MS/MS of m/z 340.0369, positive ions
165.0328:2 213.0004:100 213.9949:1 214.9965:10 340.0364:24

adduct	[M+Na]+
neutral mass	317.0468
candidate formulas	C14H11N3O4S (+2.1 ppm), C12H13F2N3OS2 (+2.7 ppm), C17H7F4NO (+4.1 ppm), C10H17ClFNO5S (-7.3 ppm); 70 CHNOPSFCl formulas within 10 ppm
formula	C12H13F2N3OS2
precursor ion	C12H13F2N3NaOS2+
groups	benzene ring, aryl fluoride
smiles	CN(C)c1nc(CS(=O)Cc2c(F)cccc2F)ns1
instrument	Bruker timsTOF Pro 2
collision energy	stepped 20/40/60 eV
ccs	172.9
